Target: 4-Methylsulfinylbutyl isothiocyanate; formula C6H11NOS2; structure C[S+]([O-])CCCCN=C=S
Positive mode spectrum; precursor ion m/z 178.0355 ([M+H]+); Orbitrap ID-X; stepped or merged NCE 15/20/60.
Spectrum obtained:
[44.9792,2] CHS+, [55.0541,25] C4H7+, [71.9900,84] C2H2NS+, [114.0371,100] C5H8NS+, [119.0524,13] C5H11OS+, [178.0354,5] C6H12NOS2+.
